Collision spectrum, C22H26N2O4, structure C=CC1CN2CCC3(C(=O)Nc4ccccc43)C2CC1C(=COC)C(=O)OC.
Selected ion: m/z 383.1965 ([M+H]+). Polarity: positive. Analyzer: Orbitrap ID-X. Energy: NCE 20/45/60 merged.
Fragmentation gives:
56.0494/0.08 C3H6N+, 70.0650/0.07 C4H8N+, 75.0440/0.05 C3H7O2+, 108.0807/0.25 C7H10N+, 109.0648/0.06 C7H9O+, 111.0440/0.05 C6H7O2+, 118.0652/0.08 C8H8N+, 130.0652/0.09 C9H8N+, 132.0445/0.10 C8H6NO+, 132.0808/0.28 C9H10N+, 142.0652/0.11 C10H8N+, 144.0808/0.06 C10H10N+, 158.0601/0.13 C10H8NO+, 160.0757/1.00 C10H10NO+, 187.0867/0.21 C11H11N2O+, 192.1021/0.06 C11H14NO2+, 201.1023/0.36 C12H13N2O+, 239.1182/0.05 C15H15N2O+, 267.1496/0.30 C17H19N2O+, 383.1966/0.75 C22H27N2O4+
